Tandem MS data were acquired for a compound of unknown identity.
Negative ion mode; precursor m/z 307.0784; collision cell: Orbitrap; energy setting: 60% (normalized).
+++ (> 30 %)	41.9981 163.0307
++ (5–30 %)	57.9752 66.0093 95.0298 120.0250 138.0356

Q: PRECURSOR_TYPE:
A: [M-H]-
Q: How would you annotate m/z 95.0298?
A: C6H4F-
Q: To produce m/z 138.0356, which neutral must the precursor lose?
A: C5H7N5S
Q: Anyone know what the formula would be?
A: C12H13FN6OS
Q: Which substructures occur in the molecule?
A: amide; aniline nitrogen; benzene ring; aryl fluoride
Q: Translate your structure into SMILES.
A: c1cc(F)ccc1C(=O)NC(=S)Nc1nnn(CCC)n1
